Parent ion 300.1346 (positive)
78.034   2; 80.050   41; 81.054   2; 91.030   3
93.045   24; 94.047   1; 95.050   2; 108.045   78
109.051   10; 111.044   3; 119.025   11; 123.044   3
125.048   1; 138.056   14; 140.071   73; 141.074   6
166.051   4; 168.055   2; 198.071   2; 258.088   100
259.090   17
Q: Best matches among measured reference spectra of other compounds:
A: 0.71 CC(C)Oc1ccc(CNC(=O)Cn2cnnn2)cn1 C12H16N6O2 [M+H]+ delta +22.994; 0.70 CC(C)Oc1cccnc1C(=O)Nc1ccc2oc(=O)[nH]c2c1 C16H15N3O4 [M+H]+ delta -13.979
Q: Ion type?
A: [M+H]+
Q: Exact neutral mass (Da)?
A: 299.1270
Q: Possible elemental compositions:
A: C16H17N3O3 (+1.1 ppm), C14H22NO4P (-4.4 ppm), C15H22ClNO3 (-5.0 ppm), C11H17F4N3O2 (+5.5 ppm), C9H22N3O6P (+9.0 ppm); 31 CHNOPSFCl formulas within 10 ppm
Q: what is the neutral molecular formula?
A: C16H17N3O3
Q: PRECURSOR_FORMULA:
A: C16H18N3O3+
Q: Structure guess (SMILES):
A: COc1ccc(NC(=O)c2cc(C#N)c[nH]2)cc1OC(C)C
Q: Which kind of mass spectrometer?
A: Bruker timsTOF Pro 2
Q: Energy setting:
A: 20/40/60 eV combined
Q: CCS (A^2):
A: 252.0
